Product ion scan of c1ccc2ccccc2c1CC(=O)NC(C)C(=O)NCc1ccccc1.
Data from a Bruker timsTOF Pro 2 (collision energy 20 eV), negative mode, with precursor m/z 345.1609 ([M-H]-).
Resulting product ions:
141.0715 50 C11H9-
167.0507 4 C12H7O-
177.1031 62 C10H13N2O-
203.0828 100 C11H11N2O2-
345.1595 11 C22H21N2O2-
CCS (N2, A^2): 184.2
